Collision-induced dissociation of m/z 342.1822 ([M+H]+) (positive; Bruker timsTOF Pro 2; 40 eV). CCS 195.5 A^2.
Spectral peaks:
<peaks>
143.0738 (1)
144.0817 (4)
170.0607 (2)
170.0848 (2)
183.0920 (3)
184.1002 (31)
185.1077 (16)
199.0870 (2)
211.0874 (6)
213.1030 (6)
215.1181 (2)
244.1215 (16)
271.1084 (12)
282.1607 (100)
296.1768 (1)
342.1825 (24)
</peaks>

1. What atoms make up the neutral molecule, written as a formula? C19H23N3O3
2. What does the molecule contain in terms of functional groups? carboxylic acid; amide; benzene ring; pyrazole
3. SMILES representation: Cc1nn(-c2ccc(C(=O)NC3CC3C)cc2)c(C)c1CCC(=O)O
